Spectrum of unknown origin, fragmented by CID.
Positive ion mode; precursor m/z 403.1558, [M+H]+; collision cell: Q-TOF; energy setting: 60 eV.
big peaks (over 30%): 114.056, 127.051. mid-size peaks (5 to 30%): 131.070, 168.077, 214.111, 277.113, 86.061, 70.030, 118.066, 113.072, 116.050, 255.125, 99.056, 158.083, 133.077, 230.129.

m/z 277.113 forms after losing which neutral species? C5H6N2O2
Formula: C18H22N6O3S
Degrees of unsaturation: 11
Q: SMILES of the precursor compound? Cc1ccccc1-n1c(SCC(=O)N2CCNC2=O)nnc1N1CCOCC1
